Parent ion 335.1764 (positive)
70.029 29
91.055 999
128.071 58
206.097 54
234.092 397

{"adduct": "[M+H]+", "formula": "C21H22N2O2", "rdbe": "12", "groups": "amide; benzene ring; indole; morpholine", "smiles": "CC1CN(C(=O)c2cn(Cc3ccccc3)c3ccccc23)CCO1", "name": "1-benzyl-3-(2-methylmorpholine-4-carbonyl)-1H-indole", "instrument": "Bruker timsTOF Pro 2", "collision_energy": "40 eV", "ccs": "180.8"}
